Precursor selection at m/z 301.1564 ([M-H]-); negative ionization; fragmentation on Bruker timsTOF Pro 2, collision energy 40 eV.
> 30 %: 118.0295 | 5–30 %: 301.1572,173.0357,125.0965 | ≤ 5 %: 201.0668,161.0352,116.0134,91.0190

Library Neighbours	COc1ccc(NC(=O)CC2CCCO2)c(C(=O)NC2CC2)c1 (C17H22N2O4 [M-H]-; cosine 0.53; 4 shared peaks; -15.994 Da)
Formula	C17H22N2O3
Smiles	N#Cc1cc(O)cc(C(=O)NCC(CO)C2CCCCC2)c1
